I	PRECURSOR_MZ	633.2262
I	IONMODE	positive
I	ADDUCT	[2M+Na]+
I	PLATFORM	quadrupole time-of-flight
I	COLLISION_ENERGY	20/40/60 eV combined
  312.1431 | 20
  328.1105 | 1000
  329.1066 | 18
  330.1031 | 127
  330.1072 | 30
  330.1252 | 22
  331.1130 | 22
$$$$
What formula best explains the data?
C15H19N3O2S
